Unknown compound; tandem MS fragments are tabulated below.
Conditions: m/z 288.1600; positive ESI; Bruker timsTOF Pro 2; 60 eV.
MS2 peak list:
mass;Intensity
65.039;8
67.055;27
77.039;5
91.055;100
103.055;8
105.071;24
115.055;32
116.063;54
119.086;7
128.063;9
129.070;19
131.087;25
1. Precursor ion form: [M+H]+
2. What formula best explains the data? C17H21NO3
3. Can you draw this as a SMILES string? Cc1ccccc1CC(CNC(=O)C1CC=CC1)C(=O)O
